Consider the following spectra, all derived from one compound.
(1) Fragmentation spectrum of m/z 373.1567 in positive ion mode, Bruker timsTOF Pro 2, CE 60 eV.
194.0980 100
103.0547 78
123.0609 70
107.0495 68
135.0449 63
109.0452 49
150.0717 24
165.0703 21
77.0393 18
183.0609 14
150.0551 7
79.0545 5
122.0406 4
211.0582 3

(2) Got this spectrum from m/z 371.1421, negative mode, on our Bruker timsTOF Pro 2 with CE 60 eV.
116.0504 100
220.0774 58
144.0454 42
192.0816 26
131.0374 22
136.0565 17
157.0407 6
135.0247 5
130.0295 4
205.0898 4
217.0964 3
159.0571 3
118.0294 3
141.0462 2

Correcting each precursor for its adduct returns 372.1494 from 373.1567 as [M+H]+, 372.1494 from 371.1421 as [M-H]-.
Formula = C20H21FN2O4
Fragments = from the [M-H]- precursor, 220.0774 C12H11FNO2-; 144.0454 C9H6NO-; 136.0565 C8H7FN-; 131.0374 C8H5NO-; 116.0504 C8H6N-
Name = 4-{[2-(2-fluorophenyl)-2-(morpholin-4-yl)acetamido]methyl}benzoic acid
Smiles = O=C(O)c1ccc(CNC(=O)C(c2ccccc2F)N2CCOCC2)cc1
